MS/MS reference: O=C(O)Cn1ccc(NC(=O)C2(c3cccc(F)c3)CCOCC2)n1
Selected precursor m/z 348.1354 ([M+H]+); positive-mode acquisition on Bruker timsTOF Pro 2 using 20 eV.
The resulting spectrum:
m/z intensità assegnazione
109.046 2 C7H6F+
135.062 4 C9H8F+
142.062 23
149.077 5 C10H10F+
161.077 8 C11H10F+
179.088 100 C11H12FO+
348.136 43 C17H19FN3O4+
CCS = 184.8
